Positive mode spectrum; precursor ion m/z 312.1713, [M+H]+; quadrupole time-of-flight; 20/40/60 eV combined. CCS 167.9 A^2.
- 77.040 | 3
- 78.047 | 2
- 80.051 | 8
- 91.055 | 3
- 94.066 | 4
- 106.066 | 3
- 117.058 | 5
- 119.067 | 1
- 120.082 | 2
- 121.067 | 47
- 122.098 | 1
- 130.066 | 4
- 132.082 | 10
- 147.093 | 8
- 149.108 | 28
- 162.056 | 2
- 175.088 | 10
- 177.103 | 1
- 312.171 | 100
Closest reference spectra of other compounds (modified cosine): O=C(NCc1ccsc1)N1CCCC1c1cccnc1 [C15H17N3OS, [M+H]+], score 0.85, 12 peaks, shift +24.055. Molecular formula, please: C18H21N3O2. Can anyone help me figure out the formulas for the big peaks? 175.088 C10H11N2O+; 149.108 C9H13N2+; 132.082 C9H10N+; 121.067 C8H9O+; 80.051 C5H6N+. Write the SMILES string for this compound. COc1ccc(CNC(=O)N2CCCC2c2cccnc2)cc1. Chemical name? N-[(4-methoxyphenyl)methyl]-2-(pyridin-3-yl)pyrrolidine-1-carboxamide.
